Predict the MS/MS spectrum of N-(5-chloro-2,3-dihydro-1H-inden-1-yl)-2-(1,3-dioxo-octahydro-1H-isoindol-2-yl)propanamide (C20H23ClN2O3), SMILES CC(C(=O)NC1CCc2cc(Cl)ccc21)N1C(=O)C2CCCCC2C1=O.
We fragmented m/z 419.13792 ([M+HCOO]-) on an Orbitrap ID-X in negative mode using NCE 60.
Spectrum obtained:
strong (>30%): 44.99774 152.07109 [C8H10NO2-]
medium (5-30%): 149.01576 [C9H6Cl-]
weak (<5%): 205.09752 [C11H13N2O2-]
